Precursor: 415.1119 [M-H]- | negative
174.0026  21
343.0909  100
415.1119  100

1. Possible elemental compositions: C11H25ClF3N4O5P (-2.7 ppm), C13H17FN8O7 (-3.0 ppm), C21H21FN2O4S (-3.4 ppm), C18H31Cl2FOS2 (+3.4 ppm); 107 CHNOPSFCl formulas within 5 ppm
2. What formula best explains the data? C21H21FN2O4S
3. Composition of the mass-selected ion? C21H20FN2O4S-
4. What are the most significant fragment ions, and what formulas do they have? 174.0026 C6H5FNO2S-
5. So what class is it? Indoles and derivatives / Carbazoles
6. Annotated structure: O=C(O)CCn1c2c(c3ccccc31)CC(NS(=O)(=O)c1ccc(F)cc1)CC2
7. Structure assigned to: Ramatroban
8. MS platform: Orbitrap ID-X
9. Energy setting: 20% (normalized)
